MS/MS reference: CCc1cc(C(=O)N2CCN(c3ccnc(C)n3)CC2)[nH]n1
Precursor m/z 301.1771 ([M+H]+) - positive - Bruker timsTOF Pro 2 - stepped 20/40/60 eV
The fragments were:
301.179(100%) (C15H21N6O+)
192.114(10%) (C10H14N3O+)
179.130(28%) (C9H15N4+)
166.098(3%) (C8H12N3O+)
136.088(10%) (C7H10N3+)
123.056(40%) (C6H7N2O+)
122.072(3%) (C6H8N3+)
95.061(2%) (C5H7N2+)
Collision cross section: 178.9
